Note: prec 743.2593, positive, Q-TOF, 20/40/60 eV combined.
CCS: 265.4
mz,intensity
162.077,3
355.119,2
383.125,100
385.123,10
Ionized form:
[2M+Na]+
State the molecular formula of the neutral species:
C18H21ClN4O2
What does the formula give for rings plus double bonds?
10
